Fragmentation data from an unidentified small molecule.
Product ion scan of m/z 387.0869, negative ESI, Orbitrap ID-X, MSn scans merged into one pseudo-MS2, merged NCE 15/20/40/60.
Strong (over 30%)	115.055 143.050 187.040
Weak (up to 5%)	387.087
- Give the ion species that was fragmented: [M-H]-
- Which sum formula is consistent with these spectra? C23H16O6
- Elucidated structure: c1ccc2cc(C(=O)O)c(O)c(Cc3c(O)c(C(=O)O)cc4ccccc34)c2c1
- Exam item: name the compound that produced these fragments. Pamoic acid
